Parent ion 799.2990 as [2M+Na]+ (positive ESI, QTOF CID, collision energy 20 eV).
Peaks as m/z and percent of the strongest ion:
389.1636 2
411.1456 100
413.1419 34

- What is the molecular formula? C21H25ClN2O3
- Unsaturation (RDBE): 10
